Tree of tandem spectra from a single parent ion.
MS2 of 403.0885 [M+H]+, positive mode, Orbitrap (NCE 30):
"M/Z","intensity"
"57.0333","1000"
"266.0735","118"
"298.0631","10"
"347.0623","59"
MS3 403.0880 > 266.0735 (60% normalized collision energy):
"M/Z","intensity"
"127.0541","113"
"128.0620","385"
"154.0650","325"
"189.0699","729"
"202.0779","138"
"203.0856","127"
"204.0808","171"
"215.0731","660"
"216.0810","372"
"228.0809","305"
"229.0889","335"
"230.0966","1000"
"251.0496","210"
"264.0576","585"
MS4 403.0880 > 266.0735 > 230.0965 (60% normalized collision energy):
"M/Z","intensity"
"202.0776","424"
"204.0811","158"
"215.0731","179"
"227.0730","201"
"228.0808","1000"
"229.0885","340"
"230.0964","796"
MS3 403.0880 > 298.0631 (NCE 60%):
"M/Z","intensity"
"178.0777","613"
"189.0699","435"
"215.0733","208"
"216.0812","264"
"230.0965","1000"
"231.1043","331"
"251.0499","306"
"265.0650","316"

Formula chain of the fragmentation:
C20H20ClN2O3S+ -(C3H7NO3S)-> C17H13ClN+ -(ClH)-> C17H12N+
{"formula": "C20H19ClN2O3S", "smiles": "CCC(=O)c1cc(-c2ccc(Cl)cc2)n(-c2ccc(S(N)(=O)=O)cc2)c1C"}
